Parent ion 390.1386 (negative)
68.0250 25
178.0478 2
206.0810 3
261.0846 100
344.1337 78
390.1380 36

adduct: [M+HCOO]-
neutral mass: 345.1401
candidate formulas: C17H17F2N5O (+0.8 ppm), C10H28N5O2PS2 (-5.2 ppm), C13H28ClNO5S (+7.9 ppm), C16H27NO3S2 (-8.2 ppm); 60 CHNOPSFCl formulas within 10 ppm
formula: C17H17F2N5O
rdbe: 11
smiles: Cc1cc(N2CCC(O)(Cn3ccnn3)C2)c2ccc(F)c(F)c2n1
instrument: Bruker timsTOF Pro 2
collision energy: 20 eV
ccs: 189.0
